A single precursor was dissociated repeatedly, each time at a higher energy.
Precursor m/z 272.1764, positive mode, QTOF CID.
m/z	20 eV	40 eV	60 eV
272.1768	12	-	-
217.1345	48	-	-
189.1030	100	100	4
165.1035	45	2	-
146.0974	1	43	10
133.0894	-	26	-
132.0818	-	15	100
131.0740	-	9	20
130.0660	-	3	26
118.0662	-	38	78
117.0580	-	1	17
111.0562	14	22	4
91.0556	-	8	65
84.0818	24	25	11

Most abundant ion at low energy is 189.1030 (C11H13N2O+); at high energy it is 132.0818 (C9H10N+).
Question: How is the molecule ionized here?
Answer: [M+H]+
Question: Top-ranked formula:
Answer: C16H21N3O
Question: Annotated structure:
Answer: C#CCNC(=O)N1CCC(Nc2cccc(C)c2)CC1
